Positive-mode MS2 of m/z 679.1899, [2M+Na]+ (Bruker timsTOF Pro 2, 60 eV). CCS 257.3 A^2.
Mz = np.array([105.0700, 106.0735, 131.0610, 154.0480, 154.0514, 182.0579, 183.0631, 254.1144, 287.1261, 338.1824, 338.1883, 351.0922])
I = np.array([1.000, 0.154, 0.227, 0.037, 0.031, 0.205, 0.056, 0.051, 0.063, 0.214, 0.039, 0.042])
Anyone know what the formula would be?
C16H16N4O2S
Note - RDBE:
11
Structure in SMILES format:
c1cc(CS(=O)(=O)Cc2nnnn2-c2ccccc2)ccc1C
